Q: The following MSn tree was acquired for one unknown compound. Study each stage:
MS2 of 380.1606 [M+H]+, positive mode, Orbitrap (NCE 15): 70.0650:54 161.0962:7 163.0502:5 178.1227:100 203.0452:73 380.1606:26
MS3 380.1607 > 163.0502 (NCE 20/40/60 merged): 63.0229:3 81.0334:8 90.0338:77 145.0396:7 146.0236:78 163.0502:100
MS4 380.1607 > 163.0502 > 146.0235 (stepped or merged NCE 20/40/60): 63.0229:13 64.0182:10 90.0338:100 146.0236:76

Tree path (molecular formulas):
C21H22N3O4+ -(C13H15NO2)-> C8H7N2O2+ -(H3N)-> C8H4NO2+
Formula	C21H21N3O4
Smiles	COc1ccc(C2CCCN2C(=O)Cn2c(=O)[nH]c3ccccc3c2=O)cc1
